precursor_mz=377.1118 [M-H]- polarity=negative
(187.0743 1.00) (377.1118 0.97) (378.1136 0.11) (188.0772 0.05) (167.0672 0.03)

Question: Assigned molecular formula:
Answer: C19H17F3N2O3
Question: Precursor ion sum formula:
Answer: C19H16F3N2O3-
Question: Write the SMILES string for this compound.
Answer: Cn1c(=O)oc2cc(NC(=O)C(C)(C)c3cccc(C(F)(F)F)c3)ccc21
Question: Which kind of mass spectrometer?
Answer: Bruker timsTOF Pro 2
Question: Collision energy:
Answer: stepped 20/40/60 eV
Question: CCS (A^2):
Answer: 200.8
